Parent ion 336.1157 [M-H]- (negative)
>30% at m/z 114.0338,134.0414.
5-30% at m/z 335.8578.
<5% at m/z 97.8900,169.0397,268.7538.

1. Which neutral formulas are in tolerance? C19H16FN3O2 (+1.0 ppm), C22H15N3O (+4.3 ppm), C18H21ClFNO2 (-4.5 ppm); 59 CHNOPSFCl formulas within 10 ppm
2. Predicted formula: C19H16FN3O2
3. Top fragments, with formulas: 169.0397 C10H5N2O-, 134.0414 C8H5FN-, 114.0338 C8H4N-
4. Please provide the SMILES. CN1C(=O)CCc2cc(NC(=O)c3cc4c(F)cccc4[nH]3)ccc21
5. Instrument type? Bruker timsTOF Pro 2
6. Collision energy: 40 eV
7. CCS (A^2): 193.9
